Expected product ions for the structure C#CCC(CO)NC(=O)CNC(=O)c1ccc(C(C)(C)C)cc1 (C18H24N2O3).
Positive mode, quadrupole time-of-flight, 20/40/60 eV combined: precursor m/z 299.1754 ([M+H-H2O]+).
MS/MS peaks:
161.0968:100 <C11H13O+>
299.1756:27 <C18H23N2O2+>
118.0786:18 <C9H10+>
146.0735:13 <C10H10O+>
105.0707:11
91.0549:10
133.1021:5 <C10H13+>
117.0708:5 <C9H9+>
281.1654:3 <C18H21N2O+>
103.0551:2
